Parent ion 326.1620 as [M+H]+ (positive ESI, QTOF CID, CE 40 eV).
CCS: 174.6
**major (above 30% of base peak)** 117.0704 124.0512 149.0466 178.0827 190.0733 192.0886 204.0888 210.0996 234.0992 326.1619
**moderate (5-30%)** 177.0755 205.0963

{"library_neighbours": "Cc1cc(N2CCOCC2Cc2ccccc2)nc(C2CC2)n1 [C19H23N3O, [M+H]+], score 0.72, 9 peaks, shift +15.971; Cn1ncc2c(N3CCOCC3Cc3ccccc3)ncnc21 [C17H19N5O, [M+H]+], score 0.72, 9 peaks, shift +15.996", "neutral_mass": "325.1539", "formula": "C17H19N5O2", "fragments": "234.0992 C10H12N5O2+; 192.0886 C8H10N5O+; 190.0733 C8H8N5O+; 149.0466 C6H5N4O+; 117.0704 C9H9+", "neutral_losses": "C7H8 (toluene) to 234.0992", "smiles": "Cn1ncc2c(=O)[nH]c(N3CCOCC3Cc3ccccc3)nc21"}
